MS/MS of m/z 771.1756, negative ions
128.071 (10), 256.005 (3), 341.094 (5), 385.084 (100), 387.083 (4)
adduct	[2M-H]-
neutral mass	386.0912
formula	C17H17F3N2O3S
precursor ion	C34H33F6N4O6S2-
rdbe	9
smiles	O=C(O)C1CCCN(C(=O)CCc2nc3cc(C(F)(F)F)ccc3s2)C1
instrument	Bruker timsTOF Pro 2
collision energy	40 eV
ccs	255.1
